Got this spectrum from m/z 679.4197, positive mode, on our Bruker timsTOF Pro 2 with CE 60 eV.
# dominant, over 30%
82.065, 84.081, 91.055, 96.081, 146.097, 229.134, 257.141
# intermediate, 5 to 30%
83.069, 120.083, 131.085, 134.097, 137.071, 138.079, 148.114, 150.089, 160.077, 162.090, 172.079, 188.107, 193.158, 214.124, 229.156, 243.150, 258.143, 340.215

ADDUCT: [2M+H]+
FORMULA: C19H25N5O
DIAGNOSTIC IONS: 91.055 = benzyl/tropylium; 84.081 = tetrahydropyridinium (piperidine type)
SMILES: Cc1c(C(=O)N(Cc2ccccc2)C2CC2)nnn1C1CCNCC1
NAME: N-benzyl-N-cyclopropyl-5-methyl-1-(piperidin-4-yl)-1H-1,2,3-triazole-4-carboxamide
